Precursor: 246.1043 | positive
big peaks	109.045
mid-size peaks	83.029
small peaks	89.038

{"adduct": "[M+H]+", "formula": "C13H12FN3O", "fragments": "109.045 C7H6F+", "diagnostic_ions": "109.045 = fluorobenzyl", "groups": "nitrile, benzene ring, aryl fluoride", "name": "2-ethyl-5-{[(4-fluorophenyl)methyl]amino}-1,3-oxazole-4-carbonitrile", "smiles": "CCc1nc(C#N)c(NCc2ccc(F)cc2)o1", "instrument": "Bruker timsTOF Pro 2", "collision_energy": "40 eV", "ccs": "160.6"}
